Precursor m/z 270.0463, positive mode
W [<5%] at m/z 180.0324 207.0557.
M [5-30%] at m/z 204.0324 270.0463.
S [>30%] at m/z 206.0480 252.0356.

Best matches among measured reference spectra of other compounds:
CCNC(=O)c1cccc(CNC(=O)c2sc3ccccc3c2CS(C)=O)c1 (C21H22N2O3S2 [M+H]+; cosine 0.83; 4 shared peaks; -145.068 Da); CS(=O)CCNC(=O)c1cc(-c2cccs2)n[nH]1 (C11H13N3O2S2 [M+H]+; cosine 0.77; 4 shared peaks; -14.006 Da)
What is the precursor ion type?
[M+H]+
Proposed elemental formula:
C11H12ClN3OS
Q: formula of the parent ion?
C11H13ClN3OS+
For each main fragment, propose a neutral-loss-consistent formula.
252.0356 C11H11ClN3S+; 206.0480 C10H9ClN3+; 204.0324 C10H7ClN3+
Which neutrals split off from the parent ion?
H2O (water) to 252.0356
Deduced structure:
C[S+]([O-])CCNc1ccc2cc(Cl)cnc2n1
Instrument:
Orbitrap ID-X
CE:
NCE 15%
